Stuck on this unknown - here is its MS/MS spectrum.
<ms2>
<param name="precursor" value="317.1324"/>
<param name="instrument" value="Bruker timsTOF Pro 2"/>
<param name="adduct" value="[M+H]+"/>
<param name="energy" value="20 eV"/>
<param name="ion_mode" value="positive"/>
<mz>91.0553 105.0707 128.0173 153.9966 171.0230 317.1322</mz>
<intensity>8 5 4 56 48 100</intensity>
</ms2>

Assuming [M+H]+, subtracting the adduct gives 317.1324 - 1.0073 = 316.1251 Da for the neutral.
Of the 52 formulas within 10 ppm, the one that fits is C17H20N2O2S (+1.8 ppm, RDBE 9).
Taking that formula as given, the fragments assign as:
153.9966 C6H4NO2S+, loss of C11H17N
128.0173 C5H6NOS+, loss of C12H15NO
91.0553 C7H7+, loss of C10H14N2O2S; benzyl/tropylium
Matched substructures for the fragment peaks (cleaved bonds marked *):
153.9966 *C(=O)c1cc(C(N)=O)cs1
128.0173 *c1cc(C(N)=O)cs1
91.0553 *Cc1ccccc1
Solution: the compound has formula C17H20N2O2S and SMILES CC(C)(CNC(=O)c1cc(C(N)=O)cs1)Cc1ccccc1.
